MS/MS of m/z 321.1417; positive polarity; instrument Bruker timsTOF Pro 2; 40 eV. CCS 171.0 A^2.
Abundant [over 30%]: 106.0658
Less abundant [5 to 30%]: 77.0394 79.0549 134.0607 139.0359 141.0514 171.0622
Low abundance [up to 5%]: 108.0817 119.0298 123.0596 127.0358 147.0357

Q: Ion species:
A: [M+H]+
Q: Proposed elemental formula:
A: C17H18F2N2O2
Q: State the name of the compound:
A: 3-cyclopropyl-N-[1-(3,4-difluorophenyl)-2-methoxyethyl]-1H-pyrrole-2-carboxamide
Q: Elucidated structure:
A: N(C(=O)c1[nH]ccc1C1CC1)C(COC)c1ccc(F)c(F)c1
